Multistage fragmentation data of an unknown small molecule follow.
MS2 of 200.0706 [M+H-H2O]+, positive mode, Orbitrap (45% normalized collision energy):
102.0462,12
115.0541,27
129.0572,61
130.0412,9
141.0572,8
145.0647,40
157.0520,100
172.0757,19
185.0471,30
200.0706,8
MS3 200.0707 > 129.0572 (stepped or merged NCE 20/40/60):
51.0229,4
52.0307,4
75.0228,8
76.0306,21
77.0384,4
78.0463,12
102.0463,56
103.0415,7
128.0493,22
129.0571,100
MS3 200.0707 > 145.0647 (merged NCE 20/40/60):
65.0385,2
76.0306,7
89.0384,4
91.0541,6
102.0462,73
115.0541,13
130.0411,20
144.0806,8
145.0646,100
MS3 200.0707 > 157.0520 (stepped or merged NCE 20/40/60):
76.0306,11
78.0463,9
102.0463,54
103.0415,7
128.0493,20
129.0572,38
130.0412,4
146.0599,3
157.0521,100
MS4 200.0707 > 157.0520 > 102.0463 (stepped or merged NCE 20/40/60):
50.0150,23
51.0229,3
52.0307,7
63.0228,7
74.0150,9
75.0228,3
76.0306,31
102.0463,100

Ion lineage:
C12H10NO2+ -(C3H3O2)-> C9H7N+
C12H10NO2+ -(C2HNO)-> C10H9O+
C12H10NO2+ -(C2H3O)-> C10H7NO+ -(C2HNO)-> C8H6+
- Top-ranked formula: C12H11NO3
- Assigned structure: COc1cccc(-c2c[nH]cc2C(=O)O)c1
